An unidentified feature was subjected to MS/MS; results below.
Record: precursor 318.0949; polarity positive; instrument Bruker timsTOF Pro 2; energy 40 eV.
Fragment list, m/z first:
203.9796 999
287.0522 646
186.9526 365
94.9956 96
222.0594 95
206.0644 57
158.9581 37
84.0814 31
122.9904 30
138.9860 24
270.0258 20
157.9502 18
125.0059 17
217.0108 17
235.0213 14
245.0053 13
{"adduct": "[M+H]+", "precursor_ion": "C12H20N3O3S2+", "fragments": "287.0522 C11H15N2O3S2+, 206.0644 C11H12NOS+, 203.9796 C6H6NO3S2+, 186.9526 C6H3O3S2+, 94.9956 C5H3S+", "formula": "C12H19N3O3S2", "rdbe": "5", "groups": "amide, secondary amine, sulfonamide, pyrrolidine, thiophene", "smiles": "CNCC1CCCN1C(=O)c1cc(S(N)(=O)=O)c(C)s1"}
